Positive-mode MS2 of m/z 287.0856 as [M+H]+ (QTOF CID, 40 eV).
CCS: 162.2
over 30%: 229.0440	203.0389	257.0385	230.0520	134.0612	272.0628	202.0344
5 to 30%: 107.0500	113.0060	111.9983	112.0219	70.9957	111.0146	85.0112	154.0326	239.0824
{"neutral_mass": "286.0776", "formula": "C15H14N2O2S", "groups": "methoxy; benzene ring; thiazole", "smiles": "COc1ccccc1-c1nc(-c2c(C)noc2C)cs1"}
